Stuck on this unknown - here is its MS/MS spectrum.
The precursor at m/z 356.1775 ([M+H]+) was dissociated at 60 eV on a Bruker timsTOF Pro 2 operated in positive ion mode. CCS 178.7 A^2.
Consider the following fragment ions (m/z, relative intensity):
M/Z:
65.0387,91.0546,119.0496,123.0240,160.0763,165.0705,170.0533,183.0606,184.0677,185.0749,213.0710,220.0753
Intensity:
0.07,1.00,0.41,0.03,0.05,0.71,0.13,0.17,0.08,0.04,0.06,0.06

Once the [M+H]+ adduct is accounted for, M = 356.1775 - 1.0073 = 355.1702 Da.
Mass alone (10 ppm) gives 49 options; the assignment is C20H22FN3O2, error +1.7 ppm, RDBE 11.
Taking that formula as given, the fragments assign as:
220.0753 C15H10NO+, loss of C5H13FN2O
165.0705 C10H10FO+, loss of C10H13N3O
119.0496 C8H7O+, loss of C12H16FN3O
91.0546 C7H7+, loss of C13H16FN3O2; benzyl/tropylium
Bond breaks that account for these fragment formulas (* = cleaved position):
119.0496 *Cc1cccc(C(*)=O)c1
91.0546 *Cc1cccc(*)c1
Answer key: 4-{3-[(dimethylamino)methyl]benzoyl}-3-(2-fluorophenyl)piperazin-2-one (C20H22FN3O2); SMILES CN(C)Cc1cccc(C(=O)N2CCNC(=O)C2c2ccccc2F)c1
